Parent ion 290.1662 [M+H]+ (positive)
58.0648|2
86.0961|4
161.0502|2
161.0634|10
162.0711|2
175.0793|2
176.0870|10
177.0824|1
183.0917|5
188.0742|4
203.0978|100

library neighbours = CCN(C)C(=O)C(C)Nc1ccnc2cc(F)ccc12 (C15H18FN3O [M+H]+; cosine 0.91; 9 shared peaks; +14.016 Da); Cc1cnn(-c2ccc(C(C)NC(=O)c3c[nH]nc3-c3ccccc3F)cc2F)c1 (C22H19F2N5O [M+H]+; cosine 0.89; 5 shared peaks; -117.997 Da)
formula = C16H20FN3O
precursor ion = C16H21FN3O+
groups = amide, benzene ring, pyridine, aryl fluoride
smiles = CCN(C)C(=O)C(C)Nc1cc(C)nc2ccc(F)cc12
instrument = Orbitrap ID-X
collision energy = NCE 60
